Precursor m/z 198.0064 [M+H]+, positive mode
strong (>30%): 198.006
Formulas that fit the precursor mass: C7H4ClN3O2 (-0.4 ppm), C6H4N3O3P (+0.5 ppm)
Best-fit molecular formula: C7H4ClN3O2
Instrument: Orbitrap ID-X
Energy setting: NCE 20%
